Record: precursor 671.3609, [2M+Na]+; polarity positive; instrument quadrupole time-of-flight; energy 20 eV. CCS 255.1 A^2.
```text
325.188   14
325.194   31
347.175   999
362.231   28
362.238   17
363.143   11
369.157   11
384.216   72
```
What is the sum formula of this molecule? C17H25FN2O3
Total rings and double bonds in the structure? 6
